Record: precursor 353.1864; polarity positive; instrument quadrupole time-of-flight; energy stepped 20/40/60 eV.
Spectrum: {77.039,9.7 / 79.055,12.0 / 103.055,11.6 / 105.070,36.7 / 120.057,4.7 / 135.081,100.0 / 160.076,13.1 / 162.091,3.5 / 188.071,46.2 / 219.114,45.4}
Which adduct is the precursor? [M+H]+
Composition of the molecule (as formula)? C21H24N2O3
Identify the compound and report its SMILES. COc1ccccc1C(C)N(C)C(=O)c1cccc(N2CCCC2=O)c1
What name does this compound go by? N-[1-(2-methoxyphenyl)ethyl]-N-methyl-3-(2-oxopyrrolidin-1-yl)benzamide
